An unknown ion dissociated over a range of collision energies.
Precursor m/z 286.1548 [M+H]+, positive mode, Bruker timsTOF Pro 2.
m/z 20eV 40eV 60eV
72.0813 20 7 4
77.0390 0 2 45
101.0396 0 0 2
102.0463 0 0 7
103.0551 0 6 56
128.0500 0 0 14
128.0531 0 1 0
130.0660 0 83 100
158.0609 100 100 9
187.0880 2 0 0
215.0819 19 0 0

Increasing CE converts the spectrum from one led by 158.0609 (C10H8NO+) to one led by 130.0660 (C9H8N+).
Question: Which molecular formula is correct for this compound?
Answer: C16H19N3O2
Question: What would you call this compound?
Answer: 1-methyl-N-[2-oxo-2-(pyrrolidin-1-yl)ethyl]-1H-indole-4-carboxamide
Question: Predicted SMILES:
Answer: Cn1ccc2c(C(=O)NCC(=O)N3CCCC3)cccc21
